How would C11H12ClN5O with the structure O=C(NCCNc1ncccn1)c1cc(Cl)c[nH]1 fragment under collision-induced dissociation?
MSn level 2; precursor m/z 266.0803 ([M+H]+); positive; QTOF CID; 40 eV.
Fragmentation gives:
mass:
80.0499 95.0610 96.0562 99.9951 122.0717 127.9903 171.0326
abundance:
5 6 6 13 100 75 24
ion:
- [C5H7N2+] [C4H6N3+] [C4H3ClN+] [C6H8N3+] [C5H3ClNO+] [C7H8ClN2O+]
